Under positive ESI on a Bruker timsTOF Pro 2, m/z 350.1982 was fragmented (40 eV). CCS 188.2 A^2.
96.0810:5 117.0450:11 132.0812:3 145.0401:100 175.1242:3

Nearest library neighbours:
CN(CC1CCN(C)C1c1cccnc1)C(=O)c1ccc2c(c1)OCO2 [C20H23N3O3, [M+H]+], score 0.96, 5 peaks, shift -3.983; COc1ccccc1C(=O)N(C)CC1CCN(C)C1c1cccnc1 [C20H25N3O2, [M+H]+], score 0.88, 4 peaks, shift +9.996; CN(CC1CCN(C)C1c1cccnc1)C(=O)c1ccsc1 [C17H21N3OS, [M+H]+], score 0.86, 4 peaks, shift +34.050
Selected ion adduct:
[M+H]+
Candidate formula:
C20H23N5O
Fragment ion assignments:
145.0401 C8H5N2O+, 117.0450 C7H5N2+, 96.0810 C6H10N+
How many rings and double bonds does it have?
12
Name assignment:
N-methyl-N-{[(2R,3S)-1-methyl-2-(pyridin-3-yl)pyrrolidin-3-yl]methyl}-1H-1,3-benzodiazole-5-carboxamide
Canonical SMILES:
CN(CC1CCN(C)C1c1cccnc1)C(=O)c1ccc2[nH]cnc2c1
